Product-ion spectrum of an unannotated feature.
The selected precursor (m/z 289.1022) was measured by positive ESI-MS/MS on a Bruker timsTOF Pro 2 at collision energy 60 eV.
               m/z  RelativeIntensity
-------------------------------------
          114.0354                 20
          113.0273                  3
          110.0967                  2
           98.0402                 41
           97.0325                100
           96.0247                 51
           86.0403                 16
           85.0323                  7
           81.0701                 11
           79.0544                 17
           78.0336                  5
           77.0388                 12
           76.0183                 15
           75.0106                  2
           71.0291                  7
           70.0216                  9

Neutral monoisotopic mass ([M+H]+): 289.1022 - 1.0073 = 288.0949 Da
Candidates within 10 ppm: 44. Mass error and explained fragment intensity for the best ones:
C10H11F3N6O +1.0 ppm, 100%
C12H15ClF2N4 -1.4 ppm, 94%
C12H17FN2O3S +1.8 ppm, 100%
C13H10F2N6 +4.9 ppm, 99%
C10H14F2N6S -6.8 ppm, 100%
The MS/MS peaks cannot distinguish C12H17FN2O3S from C10H11F3N6O. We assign C12H17FN2O3S (+1.8 ppm error, RDBE 5).
Can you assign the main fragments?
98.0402 C5H5FN+, loss of C7H13NO3S
96.0247 C5H3FN+, loss of C7H15NO3S
81.0701 C6H9+, loss of C6H9FN2O3S
79.0544 C6H7+, loss of C6H11FN2O3S
76.0183 C5H2N+, loss of C7H16FNO3S
Note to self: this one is Fc1cncc(S(=O)(=O)N(C)CC2(O)CCCC2)c1, C12H17FN2O3S.
